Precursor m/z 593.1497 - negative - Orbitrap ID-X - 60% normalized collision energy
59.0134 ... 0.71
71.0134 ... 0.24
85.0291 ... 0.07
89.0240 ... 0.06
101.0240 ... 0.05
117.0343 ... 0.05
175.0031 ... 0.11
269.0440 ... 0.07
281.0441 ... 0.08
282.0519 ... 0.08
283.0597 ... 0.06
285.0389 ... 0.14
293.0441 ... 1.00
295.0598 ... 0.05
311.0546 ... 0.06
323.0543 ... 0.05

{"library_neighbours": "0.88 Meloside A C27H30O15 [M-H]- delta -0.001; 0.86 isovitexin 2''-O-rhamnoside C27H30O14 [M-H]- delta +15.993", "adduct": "[M-H]-", "formula": "C27H30O15", "fragments": "293.0441 C17H9O5-, 285.0389 C15H9O6-, 282.0519 C16H10O5-, 281.0441 C16H9O5-, 175.0031 C9H3O4-, 85.0291 C4H5O2-, 71.0134 C3H3O2-, 59.0134 C2H3O2-", "class": "Flavonoid glycosides", "np_class": "Shikimates and Phenylpropanoids; Flavonoids; Flavones", "smiles": "O=c1cc(-c2ccc(O)cc2)oc2c(C3OC(CO)C(O)C(O)C3OC3OC(CO)C(O)C(O)C3O)c(O)cc(O)c12"}
